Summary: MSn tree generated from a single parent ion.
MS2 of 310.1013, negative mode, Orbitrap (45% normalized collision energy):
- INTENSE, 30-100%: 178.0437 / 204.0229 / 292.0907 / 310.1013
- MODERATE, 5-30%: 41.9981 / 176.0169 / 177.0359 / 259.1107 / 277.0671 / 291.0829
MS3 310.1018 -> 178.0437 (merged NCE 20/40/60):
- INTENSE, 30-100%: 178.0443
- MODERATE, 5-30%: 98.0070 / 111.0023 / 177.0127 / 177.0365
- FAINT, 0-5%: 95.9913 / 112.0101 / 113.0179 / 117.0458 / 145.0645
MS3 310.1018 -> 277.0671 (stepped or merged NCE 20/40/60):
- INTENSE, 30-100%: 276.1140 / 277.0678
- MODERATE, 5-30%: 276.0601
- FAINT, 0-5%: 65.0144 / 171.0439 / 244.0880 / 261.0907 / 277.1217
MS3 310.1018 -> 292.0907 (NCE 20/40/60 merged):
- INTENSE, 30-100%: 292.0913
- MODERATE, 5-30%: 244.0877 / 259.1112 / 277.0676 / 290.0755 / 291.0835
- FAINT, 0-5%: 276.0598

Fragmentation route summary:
C17H16N3OS- -(C9H8O)-> C8H8N3S-
C17H16N3OS- -(CH5O)-> C16H11N3S-
C17H16N3OS- -(H2O)-> C17H14N3S-
{"adduct": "[M-H]-", "formula": "C17H17N3OS", "smiles": "CCc1ccc(C(=O)Nc2cc(-c3ccn[nH]3)sc2C)cc1", "name": "4-ETHYL-N-[2-METHYL-5-(1H-PYRAZOL-5-YL)THIOPHEN-3-YL]BENZAMIDE"}
